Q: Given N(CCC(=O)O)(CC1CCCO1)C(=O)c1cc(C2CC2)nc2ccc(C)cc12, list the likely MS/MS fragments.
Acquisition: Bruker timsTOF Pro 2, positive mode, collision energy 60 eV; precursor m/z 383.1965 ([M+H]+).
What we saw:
strong (>30%): 167.074 182.097 183.105 184.113
medium (5-30%): 142.066 156.082 168.081 181.089 197.120 239.119
weak (<5%): 227.119 256.170
